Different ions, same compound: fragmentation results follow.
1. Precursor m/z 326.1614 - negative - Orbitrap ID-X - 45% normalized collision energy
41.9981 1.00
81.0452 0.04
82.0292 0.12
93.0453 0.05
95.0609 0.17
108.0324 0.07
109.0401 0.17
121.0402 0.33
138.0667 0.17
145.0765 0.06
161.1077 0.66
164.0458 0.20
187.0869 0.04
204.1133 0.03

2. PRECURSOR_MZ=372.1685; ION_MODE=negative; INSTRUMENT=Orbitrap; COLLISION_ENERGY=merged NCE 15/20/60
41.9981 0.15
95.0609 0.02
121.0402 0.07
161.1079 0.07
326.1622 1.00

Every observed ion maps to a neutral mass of 327.1687 from 326.1614 as [M-H]-; 327.1703 from 372.1685 as [M+HCOO]-.
Formula	C17H21N5O2
Fragments	from the [M-H]- precursor, 164.0458 C7H6N3O2-; 161.1077 C10H13N2-; 121.0402 C6H5N2O-; 109.0401 C5H5N2O-; 41.9981 CNO-
Smiles	Cn1nccc1C12CCC(C1)C2C(=O)NCCc1cnc(=O)[nH]c1
